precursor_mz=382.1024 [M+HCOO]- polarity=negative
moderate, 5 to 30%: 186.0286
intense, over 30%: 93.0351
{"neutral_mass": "337.1038", "candidate_formulas": "C16H14F3N3O2 (+1.1 ppm), C10H20Cl2F3N5 (-1.7 ppm), C13H24ClN3OS2 (-2.2 ppm), C12H16N7O3P (-3.0 ppm); 73 CHNOPSFCl formulas within 10 ppm", "formula": "C16H14F3N3O2", "fragments": "186.0286 C7H3F3N3-; 93.0351 C6H5O-", "rdbe": "10", "name": "1-phenoxy-3-[3-(trifluoromethyl)-1H-pyrazolo[4,3-c]pyridin-1-yl]propan-2-ol", "smiles": "OC(COc1ccccc1)Cn1nc(C(F)(F)F)c2cnccc21", "instrument": "Bruker timsTOF Pro 2", "collision_energy": "60 eV", "ccs": "181.7"}
